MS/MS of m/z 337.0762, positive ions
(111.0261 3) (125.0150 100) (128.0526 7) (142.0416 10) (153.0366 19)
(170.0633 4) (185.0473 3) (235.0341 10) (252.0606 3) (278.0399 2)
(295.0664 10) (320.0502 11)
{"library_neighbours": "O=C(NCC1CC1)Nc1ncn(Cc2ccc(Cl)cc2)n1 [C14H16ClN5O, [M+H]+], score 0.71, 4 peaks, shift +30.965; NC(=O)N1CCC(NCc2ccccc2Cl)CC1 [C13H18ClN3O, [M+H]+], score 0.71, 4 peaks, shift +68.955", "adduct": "[M+H]+", "formula": "C16H17ClN2O2S", "neutral_losses": "H3N (ammonia) to 320.0502", "smiles": "CC(=O)c1ccc(CCNC(=O)NCc2ccc(Cl)cc2)s1", "instrument": "Orbitrap ID-X", "collision_energy": "NCE 20%"}
